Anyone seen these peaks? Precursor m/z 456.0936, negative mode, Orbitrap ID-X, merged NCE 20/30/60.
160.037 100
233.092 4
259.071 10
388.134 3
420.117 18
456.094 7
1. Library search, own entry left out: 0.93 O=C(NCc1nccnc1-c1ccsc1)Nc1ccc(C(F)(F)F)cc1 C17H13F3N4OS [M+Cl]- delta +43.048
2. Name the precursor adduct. [M+Cl]-
3. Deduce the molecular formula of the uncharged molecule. C20H18F3N3O4
4. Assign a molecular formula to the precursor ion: C20H18ClF3N3O4-
5. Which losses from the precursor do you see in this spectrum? ClH (hydrogen chloride) to 420.117
6. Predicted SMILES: C1C(CNC(=O)Nc2cccc(C(F)(F)F)c2)CC(=O)N1c1ccc2c(c1)OCO2
